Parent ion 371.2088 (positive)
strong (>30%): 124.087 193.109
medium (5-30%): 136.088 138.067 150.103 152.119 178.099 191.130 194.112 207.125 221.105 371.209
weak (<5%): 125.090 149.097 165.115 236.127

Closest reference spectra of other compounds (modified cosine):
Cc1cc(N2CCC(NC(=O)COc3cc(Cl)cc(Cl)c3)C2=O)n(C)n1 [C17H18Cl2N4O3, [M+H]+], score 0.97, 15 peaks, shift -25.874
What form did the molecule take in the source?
[M+H]+
Neutral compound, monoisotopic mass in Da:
370.2005
Proposed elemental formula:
C20H26N4O3
Assign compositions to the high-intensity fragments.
207.125 C10H15N4O+; 193.109 C9H13N4O+; 178.099 C9H12N3O+; 150.103 C8H12N3+; 124.087 C6H10N3+
Enter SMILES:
Cc1cc(N2CCC(NC(=O)COc3cccc(C(C)C)c3)C2=O)n(C)n1
Instrument:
Bruker timsTOF Pro 2
Collision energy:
40 eV
CCS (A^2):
203.0
